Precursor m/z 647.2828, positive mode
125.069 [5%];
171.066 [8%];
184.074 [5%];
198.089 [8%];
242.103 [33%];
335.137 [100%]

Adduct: [2M+Na]+
Formula: C18H20N2O3
Fragments: 335.137 C18H20N2NaO3+; 198.089 C11H13NNaO+; 184.074 C10H11NNaO+
Smiles: NC(=O)CCCNC(=O)C(Oc1ccccc1)c1ccccc1
Instrument: Bruker timsTOF Pro 2
Collision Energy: 20/40/60 eV combined
Ccs: 255.2
